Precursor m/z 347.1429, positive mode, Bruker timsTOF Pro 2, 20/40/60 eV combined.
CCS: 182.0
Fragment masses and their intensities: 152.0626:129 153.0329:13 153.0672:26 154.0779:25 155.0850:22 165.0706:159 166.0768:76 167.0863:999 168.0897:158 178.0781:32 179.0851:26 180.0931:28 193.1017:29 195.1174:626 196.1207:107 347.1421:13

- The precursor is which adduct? [M+H]+
- Chemical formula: C18H22N2O3S
- Structure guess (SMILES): CNS(=O)(=O)CC(=O)NC(C)Cc1ccc(-c2ccccc2)cc1
